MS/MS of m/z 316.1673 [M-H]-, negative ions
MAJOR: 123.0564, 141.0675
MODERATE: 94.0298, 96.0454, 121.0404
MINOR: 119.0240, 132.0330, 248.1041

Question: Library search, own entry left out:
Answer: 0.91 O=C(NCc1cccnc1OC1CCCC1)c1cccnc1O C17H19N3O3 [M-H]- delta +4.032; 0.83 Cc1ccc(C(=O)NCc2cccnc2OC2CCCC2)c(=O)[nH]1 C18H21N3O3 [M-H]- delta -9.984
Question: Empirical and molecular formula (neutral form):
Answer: C17H23N3O3
Question: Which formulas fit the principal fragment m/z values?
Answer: 141.0675 C6H9N2O2-, 123.0564 C6H7N2O-, 121.0404 C6H5N2O-, 96.0454 C5H6NO-, 94.0298 C5H4NO-
Question: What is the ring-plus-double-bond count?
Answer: 8
Question: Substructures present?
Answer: amide; lactam; pyridine
Question: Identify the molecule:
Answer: (2R)-N-{[2-(cyclopentyloxy)pyridin-3-yl]methyl}-6-oxopiperidine-2-carboxamide
Question: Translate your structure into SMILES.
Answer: O=C1CCCC(C(=O)NCc2cccnc2OC2CCCC2)N1
Question: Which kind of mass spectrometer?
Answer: Bruker timsTOF Pro 2
Question: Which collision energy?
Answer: 40 eV
Question: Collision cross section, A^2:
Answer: 185.7
